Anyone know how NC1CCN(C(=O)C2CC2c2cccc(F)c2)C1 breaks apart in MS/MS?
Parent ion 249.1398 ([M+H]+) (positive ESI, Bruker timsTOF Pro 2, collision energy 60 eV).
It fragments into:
- TALL [30-100%]: 109.046 [C7H6F+]; 115.055; 125.039; 133.046 [C9H6F+]; 145.046 [C10H6F+]
- MEDIUM [5-30%]: 75.023 [C6H3+]; 83.030; 89.039; 99.023 [C8H3+]; 135.061 [C9H8F+]
- SHORT [0-5%]: 144.038 [C10H5F+]; 162.049 [C10H7FO+]
CCS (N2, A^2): 159.8
